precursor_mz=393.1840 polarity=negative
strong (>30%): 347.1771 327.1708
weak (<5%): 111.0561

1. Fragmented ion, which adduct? [M+HCOO]-
2. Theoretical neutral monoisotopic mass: 348.1849
3. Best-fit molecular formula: C19H25FN2O3
4. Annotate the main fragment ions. 347.1771 C19H24FN2O3-, 327.1708 C19H23N2O3-
5. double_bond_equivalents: 8
6. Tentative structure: NC(=O)C1CC(F)CN1C(=O)CCc1cccc(OC2CCCC2)c1
7. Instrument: Bruker timsTOF Pro 2
8. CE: 20 eV
9. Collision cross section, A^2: 191.6
